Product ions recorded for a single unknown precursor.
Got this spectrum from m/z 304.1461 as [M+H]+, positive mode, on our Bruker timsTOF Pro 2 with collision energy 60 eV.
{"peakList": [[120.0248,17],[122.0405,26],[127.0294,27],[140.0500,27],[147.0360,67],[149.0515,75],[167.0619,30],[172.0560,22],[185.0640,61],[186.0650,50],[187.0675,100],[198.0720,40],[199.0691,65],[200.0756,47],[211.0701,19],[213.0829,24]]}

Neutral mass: 303.1383. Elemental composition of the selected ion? C16H19FN3O2+. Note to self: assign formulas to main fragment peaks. 187.0675 C11H8FN2+, 149.0515 C8H6FN2+, 147.0360 C8H4FN2+. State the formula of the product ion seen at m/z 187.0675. C11H8FN2+. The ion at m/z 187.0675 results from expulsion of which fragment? C5H11NO2. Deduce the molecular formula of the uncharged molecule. C16H18FN3O2. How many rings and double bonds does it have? 9. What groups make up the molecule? amide, aniline nitrogen, nitrile, benzene ring, pyrrolidine, aryl fluoride. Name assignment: (3aR,7aR)-2-(2-cyano-3-fluorophenyl)-N-methyl-octahydropyrano[3,4-c]pyrrole-7a-carboxamide. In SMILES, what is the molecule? CNC(=O)C12CCOCC1CN(c1cccc(F)c1C#N)C2.
